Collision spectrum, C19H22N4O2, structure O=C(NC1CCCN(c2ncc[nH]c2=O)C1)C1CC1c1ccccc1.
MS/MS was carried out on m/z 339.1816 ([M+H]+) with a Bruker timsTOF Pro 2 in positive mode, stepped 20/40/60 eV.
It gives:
          mz    rel_int %   assignment
--------------------------------------
     339.182          100  C19H23N4O2+
     228.138            7    C15H18NO+
     195.125           13    C9H15N4O+
     178.098           64    C9H12N3O+
     161.072            2     C9H9N2O+
     150.067           22     C7H8N3O+
     145.065           25      C10H9O+
     136.051            3     C6H6N3O+
     127.054           58       C10H7+
     124.051           20     C5H6N3O+
     117.070           28        C9H9+
     115.054           15        C9H7+
     112.051            3     C4H6N3O+
      97.040            3     C4H5N2O+
      91.054            8        C7H7+
      84.081            3      C5H10N+
